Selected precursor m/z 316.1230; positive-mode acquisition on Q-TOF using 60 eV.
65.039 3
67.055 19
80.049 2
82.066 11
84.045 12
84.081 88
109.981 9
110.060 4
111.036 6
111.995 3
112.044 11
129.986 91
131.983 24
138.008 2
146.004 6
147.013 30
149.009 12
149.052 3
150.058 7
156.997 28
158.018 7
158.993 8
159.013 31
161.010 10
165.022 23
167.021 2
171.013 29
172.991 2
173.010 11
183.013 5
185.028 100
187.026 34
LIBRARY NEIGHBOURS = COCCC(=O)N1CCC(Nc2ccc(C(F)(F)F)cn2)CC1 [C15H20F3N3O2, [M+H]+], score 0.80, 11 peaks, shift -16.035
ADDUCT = [M+H]+
FORMULA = C14H19ClFN3O2
SMILES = COCCC(=O)N1CCC(Nc2ncc(Cl)cc2F)CC1
